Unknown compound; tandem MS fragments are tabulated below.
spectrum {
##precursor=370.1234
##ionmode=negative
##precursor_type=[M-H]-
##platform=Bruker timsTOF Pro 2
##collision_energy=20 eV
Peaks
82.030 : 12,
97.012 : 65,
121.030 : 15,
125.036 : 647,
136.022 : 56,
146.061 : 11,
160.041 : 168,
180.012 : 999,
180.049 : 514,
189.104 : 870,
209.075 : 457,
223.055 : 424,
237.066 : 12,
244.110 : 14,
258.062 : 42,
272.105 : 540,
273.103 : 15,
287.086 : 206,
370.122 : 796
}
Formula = C19H21N3O3S
Smiles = Cc1ccc(C(=O)NCC(=O)N2CCN(C(=O)c3ccccc3)CC2)s1
